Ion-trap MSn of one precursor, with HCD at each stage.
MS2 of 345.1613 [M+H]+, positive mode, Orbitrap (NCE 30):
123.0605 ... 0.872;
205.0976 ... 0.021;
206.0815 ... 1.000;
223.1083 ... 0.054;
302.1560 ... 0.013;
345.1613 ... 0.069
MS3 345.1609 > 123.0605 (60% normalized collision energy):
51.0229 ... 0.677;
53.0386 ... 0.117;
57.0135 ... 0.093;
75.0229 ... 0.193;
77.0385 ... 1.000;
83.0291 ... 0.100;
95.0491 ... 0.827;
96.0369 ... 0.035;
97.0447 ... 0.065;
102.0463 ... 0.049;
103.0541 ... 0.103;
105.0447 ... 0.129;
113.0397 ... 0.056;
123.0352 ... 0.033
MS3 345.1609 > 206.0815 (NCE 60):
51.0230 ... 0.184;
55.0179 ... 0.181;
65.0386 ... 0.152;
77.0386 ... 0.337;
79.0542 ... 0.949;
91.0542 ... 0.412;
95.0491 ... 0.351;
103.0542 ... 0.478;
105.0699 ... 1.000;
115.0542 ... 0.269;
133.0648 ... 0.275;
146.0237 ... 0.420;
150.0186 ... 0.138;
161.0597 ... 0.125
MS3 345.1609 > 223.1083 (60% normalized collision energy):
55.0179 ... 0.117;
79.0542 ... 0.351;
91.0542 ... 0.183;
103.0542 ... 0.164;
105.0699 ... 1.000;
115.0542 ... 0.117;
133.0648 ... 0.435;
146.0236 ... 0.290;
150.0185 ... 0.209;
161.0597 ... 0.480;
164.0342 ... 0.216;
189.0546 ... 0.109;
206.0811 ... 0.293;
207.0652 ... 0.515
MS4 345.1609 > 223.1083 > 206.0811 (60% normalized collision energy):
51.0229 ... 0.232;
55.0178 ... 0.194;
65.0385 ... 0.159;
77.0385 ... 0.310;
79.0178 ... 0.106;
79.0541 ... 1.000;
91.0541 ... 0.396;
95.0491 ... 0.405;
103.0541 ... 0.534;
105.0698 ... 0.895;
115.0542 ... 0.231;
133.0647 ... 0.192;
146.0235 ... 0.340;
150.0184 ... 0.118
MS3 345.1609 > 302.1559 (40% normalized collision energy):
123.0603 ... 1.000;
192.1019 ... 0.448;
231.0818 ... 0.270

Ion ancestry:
C19H22FN2O3+ -(C11H14N2O3)-> C8H8F+
C19H22FN2O3+ -(C8H10FN)-> C11H12NO3+
C19H22FN2O3+ -(C8H7F)-> C11H15N2O3+ -(H3N)-> C11H12NO3+
C19H22FN2O3+ -(CHNO)-> C18H21FNO2+
1. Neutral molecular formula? C19H21FN2O3
2. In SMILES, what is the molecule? Cc1ccc(CNC(=O)c2coc3c2C(=O)NCC(C)(C)C3)cc1F
